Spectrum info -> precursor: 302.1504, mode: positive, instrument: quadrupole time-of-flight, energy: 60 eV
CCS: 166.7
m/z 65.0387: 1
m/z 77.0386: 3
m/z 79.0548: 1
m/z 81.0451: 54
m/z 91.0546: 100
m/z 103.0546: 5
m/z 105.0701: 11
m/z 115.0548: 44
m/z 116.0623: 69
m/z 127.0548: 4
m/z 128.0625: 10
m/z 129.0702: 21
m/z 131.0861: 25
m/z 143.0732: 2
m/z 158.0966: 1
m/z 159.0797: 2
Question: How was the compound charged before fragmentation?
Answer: [M+H]+
Question: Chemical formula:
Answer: C16H19N3O3
Question: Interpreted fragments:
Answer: 116.0623 C9H8+; 91.0546 C7H7+; 81.0451 C4H5N2+
Question: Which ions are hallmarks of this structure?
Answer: 91.0546 = benzyl/tropylium; 77.0386 = phenyl
Question: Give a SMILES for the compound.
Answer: Cc1cccc(CC(CNC(=O)Cn2cccn2)C(=O)O)c1
